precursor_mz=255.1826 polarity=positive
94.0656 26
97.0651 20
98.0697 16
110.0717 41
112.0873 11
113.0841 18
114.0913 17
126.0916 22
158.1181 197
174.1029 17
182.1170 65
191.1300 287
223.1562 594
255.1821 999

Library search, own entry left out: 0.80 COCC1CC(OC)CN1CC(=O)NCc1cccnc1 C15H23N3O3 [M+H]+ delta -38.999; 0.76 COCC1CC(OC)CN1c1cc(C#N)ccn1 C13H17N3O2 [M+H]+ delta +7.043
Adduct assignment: [M+H]+
Suggest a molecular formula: C12H22N4O2
Neutral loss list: CH4O (methanol) to 223.1562
Which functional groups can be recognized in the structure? methoxy, tertiary amine, pyrrolidine
Annotated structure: CCc1nc(CN2CC(OC)CC2COC)n[nH]1
MS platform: Bruker timsTOF Pro 2
Which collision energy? 20 eV
Collision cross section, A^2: 157.8
